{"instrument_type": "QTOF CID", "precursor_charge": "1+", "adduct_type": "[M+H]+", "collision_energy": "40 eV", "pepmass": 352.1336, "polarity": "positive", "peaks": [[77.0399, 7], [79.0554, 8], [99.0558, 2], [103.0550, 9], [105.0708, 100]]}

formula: C16H21N3O4S
smiles: CCc1nnc(C2CN(S(=O)(=O)CCc3ccccc3)CCO2)o1
